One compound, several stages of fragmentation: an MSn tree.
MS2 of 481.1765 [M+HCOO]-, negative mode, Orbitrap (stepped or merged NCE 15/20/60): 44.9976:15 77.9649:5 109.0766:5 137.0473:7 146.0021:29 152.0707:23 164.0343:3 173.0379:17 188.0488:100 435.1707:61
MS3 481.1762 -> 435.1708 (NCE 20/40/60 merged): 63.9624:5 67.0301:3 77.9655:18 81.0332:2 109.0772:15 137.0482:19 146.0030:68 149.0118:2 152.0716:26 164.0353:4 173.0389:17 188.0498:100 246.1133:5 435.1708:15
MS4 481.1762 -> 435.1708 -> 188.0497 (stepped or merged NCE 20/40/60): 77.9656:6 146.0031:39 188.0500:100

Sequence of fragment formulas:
C21H29N4O7S- -(CH2O2)-> C20H27N4O5S- -(C14H17NO3)-> C6H10N3O2S-
Which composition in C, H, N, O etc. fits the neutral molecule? C20H28N4O5S
Assigned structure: COc1cc(NC(=O)C2CCN(S(=O)(=O)c3cn(C(C)C)cn3)CC2)cc(OC)c1
Q: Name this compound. N-(3,5-DIMETHOXYPHENYL)-1-{[1-(PROPAN-2-YL)-1H-IMIDAZOL-4-YL]SULFONYL}PIPERIDINE-4-CARBOXAMIDE
